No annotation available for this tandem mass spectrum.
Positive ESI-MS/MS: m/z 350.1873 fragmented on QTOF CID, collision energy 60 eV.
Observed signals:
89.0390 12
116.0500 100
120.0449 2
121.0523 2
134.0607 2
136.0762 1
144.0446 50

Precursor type [M+H]+; M(neutral) = 350.1873 - 1.0073 = 349.1800 Da.
Elemental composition C21H23N3O2 (+2.9 ppm, RDBE 12), picked from 38 formulas within 10 ppm.
Sub-formulas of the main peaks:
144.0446 C9H6NO+, loss of C12H18N2O
116.0500 C8H6N+, loss of C13H18N2O2
89.0390 C7H5+, loss of C14H19N3O2
Which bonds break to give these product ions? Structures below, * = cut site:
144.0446 *C(=O)c1ccc2cc[nH]c2c1
116.0500 *c1ccc2cc[nH]c2c1
Correct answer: COc1ccccc1N1CCC(CNC(=O)c2ccc3cc[nH]c3c2)C1 with formula C21H23N3O2
